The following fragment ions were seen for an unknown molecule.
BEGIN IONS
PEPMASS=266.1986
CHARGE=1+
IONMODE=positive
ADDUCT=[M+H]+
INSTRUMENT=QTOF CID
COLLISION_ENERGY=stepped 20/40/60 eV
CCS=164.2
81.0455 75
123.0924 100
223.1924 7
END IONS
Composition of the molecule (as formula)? C13H23N5O
Substructures: tertiary amine; urea; pyrazole
Please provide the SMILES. c1nn(C(C)C)cc1CN1CCCN(C(N)=O)CC1
